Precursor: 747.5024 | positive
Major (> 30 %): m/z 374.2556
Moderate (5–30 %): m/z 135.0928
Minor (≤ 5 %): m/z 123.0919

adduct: [2M+H]+
neutral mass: 373.2478
formula: C20H31N5O2
fragments: 374.2556 C20H32N5O2+; 135.0928 C8H11N2+
rdbe: 8
smiles: C(NC(=O)N1CCN(C(C)=O)C2(CCCCC2)C1)c1cnc2n1CCCC2
instrument: Bruker timsTOF Pro 2
collision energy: 20/40/60 eV combined
ccs: 260.5
